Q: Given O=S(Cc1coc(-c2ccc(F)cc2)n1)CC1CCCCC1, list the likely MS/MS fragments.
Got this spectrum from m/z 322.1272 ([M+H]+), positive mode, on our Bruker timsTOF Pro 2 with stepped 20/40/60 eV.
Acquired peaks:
abundant (> 30 %) at m/z 121.0453; 176.0513 [C10H7FNO+]; 177.0586 [C10H8FNO+].
less abundant (5–30 %) at m/z 101.0390; 122.0428; 123.0303; 148.0562 [C9H7FN+]; 322.1279 [C17H21FNO2S+].
low abundance (≤ 5 %) at m/z 75.0230 [C6H3+]; 95.0296 [C6H4F+]; 95.0858 [C7H11+].
